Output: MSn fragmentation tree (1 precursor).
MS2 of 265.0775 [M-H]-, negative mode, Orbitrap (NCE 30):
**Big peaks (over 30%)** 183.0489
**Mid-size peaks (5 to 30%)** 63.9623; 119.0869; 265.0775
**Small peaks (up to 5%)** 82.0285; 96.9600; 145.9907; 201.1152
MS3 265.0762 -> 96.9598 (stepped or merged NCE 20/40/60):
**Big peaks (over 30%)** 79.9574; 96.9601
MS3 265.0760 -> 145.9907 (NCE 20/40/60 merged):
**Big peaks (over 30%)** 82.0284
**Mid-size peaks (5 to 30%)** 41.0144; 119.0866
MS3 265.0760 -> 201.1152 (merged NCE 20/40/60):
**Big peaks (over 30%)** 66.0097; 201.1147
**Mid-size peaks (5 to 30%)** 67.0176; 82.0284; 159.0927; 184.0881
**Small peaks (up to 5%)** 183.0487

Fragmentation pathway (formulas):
C11H13N4O2S- -(C9H11)-> C2H2N4O2S-
1. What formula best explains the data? C11H14N4O2S
2. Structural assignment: Cc1cc(C)c(S(=O)(=O)Nc2ncn[nH]2)c(C)c1
